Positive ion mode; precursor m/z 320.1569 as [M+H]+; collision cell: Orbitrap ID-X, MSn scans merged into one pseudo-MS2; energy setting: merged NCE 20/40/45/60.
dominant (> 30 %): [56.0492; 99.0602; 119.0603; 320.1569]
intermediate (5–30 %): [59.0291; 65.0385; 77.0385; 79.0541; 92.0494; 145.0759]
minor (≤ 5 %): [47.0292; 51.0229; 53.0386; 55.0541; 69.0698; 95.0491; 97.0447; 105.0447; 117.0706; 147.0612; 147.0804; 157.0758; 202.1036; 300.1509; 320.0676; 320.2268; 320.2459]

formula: C17H19F2N3O
smiles: O=C(C1CCC(F)(F)CC1)N1CC(n2cnc3ccccc32)C1
